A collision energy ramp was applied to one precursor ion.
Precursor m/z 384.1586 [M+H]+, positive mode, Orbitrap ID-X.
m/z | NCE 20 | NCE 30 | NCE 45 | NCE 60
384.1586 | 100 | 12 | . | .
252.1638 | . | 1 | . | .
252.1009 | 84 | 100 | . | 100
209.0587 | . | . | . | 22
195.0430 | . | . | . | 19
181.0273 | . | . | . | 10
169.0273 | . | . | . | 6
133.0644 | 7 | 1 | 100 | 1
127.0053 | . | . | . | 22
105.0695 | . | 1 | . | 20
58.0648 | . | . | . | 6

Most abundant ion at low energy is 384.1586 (C20H23ClN5O+); at high energy it is 252.1009 (C11H15ClN5+).
Fragments	252.1009 C11H15ClN5+; 209.0587 C9H10ClN4+; 195.0430 C8H8ClN4+; 181.0273 C7H6ClN4+; 133.0644 C9H9O+; 105.0695 C8H9+
Formula	C20H22ClN5O
Smiles	O=C(CCc1ccccc1)N1CCCN(c2nnc3ccc(Cl)cn23)CC1
Name	1-(4-{6-CHLORO-[1,2,4]TRIAZOLO[4,3-A]PYRIDIN-3-YL}-1,4-DIAZEPAN-1-YL)-3-PHENYLPROPAN-1-ONE
